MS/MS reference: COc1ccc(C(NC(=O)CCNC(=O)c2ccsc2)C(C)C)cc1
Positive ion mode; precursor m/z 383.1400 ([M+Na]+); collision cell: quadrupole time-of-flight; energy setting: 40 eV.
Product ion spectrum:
383.1400 <100%>
163.1123 <96%>
121.0652 <89%>
221.0359 <16%>
135.0817 <12%>
109.0661 <11%>
186.0521 <3%>
91.0521 <2%>
91.0564 <2%>
91.0540 <2%>
CCS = 185.8
